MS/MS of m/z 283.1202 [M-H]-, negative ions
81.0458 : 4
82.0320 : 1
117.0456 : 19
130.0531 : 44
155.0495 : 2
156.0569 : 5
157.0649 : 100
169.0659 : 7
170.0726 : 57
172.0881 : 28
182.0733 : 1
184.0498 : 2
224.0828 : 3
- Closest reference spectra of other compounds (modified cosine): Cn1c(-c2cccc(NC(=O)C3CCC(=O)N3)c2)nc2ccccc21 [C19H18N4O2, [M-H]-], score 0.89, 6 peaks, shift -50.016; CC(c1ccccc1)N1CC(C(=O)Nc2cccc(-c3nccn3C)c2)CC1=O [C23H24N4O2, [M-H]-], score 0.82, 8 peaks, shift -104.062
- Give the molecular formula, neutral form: C15H16N4O2
- Key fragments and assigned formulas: 224.0828 C13H10N3O-; 172.0881 C10H10N3-; 170.0726 C10H8N3-; 156.0569 C9H6N3-; 130.0531 C8H6N2-; 81.0458 C4H5N2-
- Assigned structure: Cn1ccnc1-c1cccc(NC(=O)C2CNC(=O)C2)c1
- MS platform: Bruker timsTOF Pro 2
- Energy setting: 60 eV
- CCS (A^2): 171.3
